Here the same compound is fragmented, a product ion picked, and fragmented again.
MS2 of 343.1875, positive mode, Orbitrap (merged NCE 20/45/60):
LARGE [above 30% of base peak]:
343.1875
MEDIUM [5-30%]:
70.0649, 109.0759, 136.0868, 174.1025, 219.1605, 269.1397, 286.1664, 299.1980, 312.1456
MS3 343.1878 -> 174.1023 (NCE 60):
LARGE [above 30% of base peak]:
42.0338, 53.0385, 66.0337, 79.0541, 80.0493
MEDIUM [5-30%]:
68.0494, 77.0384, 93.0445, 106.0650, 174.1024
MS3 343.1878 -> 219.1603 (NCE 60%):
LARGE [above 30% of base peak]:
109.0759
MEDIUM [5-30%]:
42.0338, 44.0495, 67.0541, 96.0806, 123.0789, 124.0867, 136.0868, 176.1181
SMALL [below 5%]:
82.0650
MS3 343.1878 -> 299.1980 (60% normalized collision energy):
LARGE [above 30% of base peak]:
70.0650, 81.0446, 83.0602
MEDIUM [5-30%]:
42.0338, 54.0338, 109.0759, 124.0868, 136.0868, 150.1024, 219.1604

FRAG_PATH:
C17H23N6O2+ -(C7H11N3O2)-> C10H12N3+
C17H23N6O2+ -(C5H4N2O2)-> C12H19N4+
C17H23N6O2+ -(CO2)-> C16H23N6+
How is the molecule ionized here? [M+H]+
Based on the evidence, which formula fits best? C17H22N6O2
Structure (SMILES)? Cc1ncnc(N2CC3CN(c4cc(=O)n(C)c(=O)[nH]4)CC3C2)c1C
